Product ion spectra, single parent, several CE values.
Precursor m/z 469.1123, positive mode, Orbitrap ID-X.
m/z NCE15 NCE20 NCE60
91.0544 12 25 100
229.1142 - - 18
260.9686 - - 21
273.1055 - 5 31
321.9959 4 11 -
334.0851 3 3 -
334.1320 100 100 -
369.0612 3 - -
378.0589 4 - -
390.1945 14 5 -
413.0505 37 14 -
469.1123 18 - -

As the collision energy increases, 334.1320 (C17H19FN2O4+) gives way to 91.0544 (C7H7+) as the dominant ion.
ADDUCT: [M+H]+
FRAGMENTS: 413.0505 C17H19BrFN2O4+; 390.1945 C21H27FN2O4+; 334.1320 C17H19FN2O4+; 321.9959 C10H12BrFN2O4+; 91.0544 C7H7+
FORMULA: C21H26BrFN2O4
SMILES: CC(C)(C)OC(=O)Nc1cc(Br)c(NCC(O)COCc2ccccc2)cc1F
NAME: (R)-tert-butyl (4-((3-(benzyloxy)-2-hydroxypropyl)aMino)-5-broMo-2-fluorophenyl)carbaMate
